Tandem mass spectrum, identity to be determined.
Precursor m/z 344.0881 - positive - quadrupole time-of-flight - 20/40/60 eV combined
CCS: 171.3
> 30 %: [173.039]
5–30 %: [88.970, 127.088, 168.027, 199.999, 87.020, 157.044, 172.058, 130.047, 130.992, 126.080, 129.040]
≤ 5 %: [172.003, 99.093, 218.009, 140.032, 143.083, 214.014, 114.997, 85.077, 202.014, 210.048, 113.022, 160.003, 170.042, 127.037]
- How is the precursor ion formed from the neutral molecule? [M+H]+
- Molecular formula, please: C14H15F2N3O3S
- Substance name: N-(3,4-difluorophenyl)-2-{[3-(propan-2-yl)-1,2,4-oxadiazol-5-yl]methanesulfinyl}acetamide
- Structure, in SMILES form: c1cc(NC(=O)CS(=O)Cc2nc(C(C)C)no2)cc(F)c1F
